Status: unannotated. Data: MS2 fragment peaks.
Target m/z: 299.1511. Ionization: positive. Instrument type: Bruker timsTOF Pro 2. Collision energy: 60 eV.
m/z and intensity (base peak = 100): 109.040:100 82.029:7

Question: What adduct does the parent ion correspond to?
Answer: [M+H]+
Question: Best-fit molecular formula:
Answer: C16H18N4O2
Question: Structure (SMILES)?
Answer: COc1ccccc1-c1noc(-c2cnn(C(C)C)c2C)n1
